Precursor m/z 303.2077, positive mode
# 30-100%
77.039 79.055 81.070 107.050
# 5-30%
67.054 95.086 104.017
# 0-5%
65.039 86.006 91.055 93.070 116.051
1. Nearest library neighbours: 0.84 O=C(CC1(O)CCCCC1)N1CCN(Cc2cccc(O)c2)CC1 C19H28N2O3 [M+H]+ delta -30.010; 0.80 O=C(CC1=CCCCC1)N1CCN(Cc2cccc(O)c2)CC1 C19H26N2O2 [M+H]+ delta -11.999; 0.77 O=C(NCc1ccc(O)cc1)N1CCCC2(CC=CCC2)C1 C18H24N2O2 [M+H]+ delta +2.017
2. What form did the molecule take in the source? [M+H]+
3. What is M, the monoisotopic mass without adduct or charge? 302.1994
4. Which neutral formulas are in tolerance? C11H26N8S (+1.0 ppm), C18H26N2O2 (+3.3 ppm), C13H26F4N2O (+7.6 ppm), C15H30N2O2S (-7.9 ppm); 12 CHNOPSFCl formulas within 10 ppm
5. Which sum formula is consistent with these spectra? C18H26N2O2
6. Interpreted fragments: 107.050 C7H7O+; 95.086 C7H11+; 81.070 C6H9+; 79.055 C6H7+; 77.039 C6H5+
7. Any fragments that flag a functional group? 91.055 = benzyl/tropylium, 77.039 = phenyl
8. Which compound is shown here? 1-[(3-hydroxyphenyl)methyl]-3-{1,7,7-trimethylbicyclo[2.2.1]heptan-2-yl}urea
9. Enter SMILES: CC1(C)C2CCC1(C)C(NC(=O)NCc1cccc(O)c1)C2
10. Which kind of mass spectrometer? Bruker timsTOF Pro 2
11. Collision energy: 60 eV
12. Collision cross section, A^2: 176.4
